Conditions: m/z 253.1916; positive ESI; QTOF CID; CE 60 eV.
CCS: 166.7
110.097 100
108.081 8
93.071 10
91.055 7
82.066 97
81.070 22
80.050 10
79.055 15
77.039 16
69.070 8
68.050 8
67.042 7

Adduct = [M+H]+
Candidate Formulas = C14H24N2O2 (+2.2 ppm), C11H25FN2O3 (-2.4 ppm), C9H25ClN6 (+5.6 ppm); 5 CHNOPSFCl formulas within 10 ppm
Formula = C14H24N2O2
Precursor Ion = C14H25N2O2+
Smiles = O=C(NC1CC(CCO)C1)C12CCCC1NCC2
